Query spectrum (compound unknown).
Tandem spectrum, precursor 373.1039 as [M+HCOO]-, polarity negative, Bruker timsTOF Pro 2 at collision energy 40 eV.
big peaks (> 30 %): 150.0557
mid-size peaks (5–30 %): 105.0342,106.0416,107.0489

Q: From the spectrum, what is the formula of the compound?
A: C17H16N2O5
Q: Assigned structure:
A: Cc1c(CC(=O)NCc2cccc3c2OCO3)cccc1[N+](=O)[O-]
